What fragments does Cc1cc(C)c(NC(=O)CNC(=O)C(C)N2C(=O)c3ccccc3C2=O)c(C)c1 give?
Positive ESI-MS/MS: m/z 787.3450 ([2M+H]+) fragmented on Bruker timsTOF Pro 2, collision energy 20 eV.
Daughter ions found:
394.177(100) 259.071(17)
136.111(6)
